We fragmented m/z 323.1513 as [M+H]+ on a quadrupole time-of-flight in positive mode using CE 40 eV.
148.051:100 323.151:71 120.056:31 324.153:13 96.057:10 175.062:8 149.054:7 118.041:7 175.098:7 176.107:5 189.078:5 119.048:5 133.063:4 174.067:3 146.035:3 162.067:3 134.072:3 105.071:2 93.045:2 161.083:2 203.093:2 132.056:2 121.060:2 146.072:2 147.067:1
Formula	C18H18N4O2
Precursor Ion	C18H19N4O2+
Fragments	175.062 C8H7N4O+, 148.051 C7H6N3O+, 120.056 C6H6N3+
Smiles	CC1(c2ccccc2)CN(C(=O)c2ccc3nncn3c2)CCO1
